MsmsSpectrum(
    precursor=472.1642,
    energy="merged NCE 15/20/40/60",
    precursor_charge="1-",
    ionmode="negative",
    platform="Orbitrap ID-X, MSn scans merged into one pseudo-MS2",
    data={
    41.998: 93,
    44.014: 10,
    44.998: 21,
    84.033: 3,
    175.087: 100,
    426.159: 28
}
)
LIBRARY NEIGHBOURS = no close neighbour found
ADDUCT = [M+HCOO]-
CANDIDATE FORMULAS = C21H28ClF2N3S (-0.1 ppm), C13H24ClF2N9O3 (+0.3 ppm), C23H26ClN3O3 (-0.6 ppm), C14H28ClFN7O3P (-0.9 ppm), C18H26ClF4N3O2 (+2.4 ppm); 75 CHNOPSFCl formulas within 5 ppm
FORMULA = C23H26ClN3O3
SMILES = O=C1NCCN(C(=O)NCC2(c3cccc(Cl)c3)CCOCC2)C1c1ccccc1
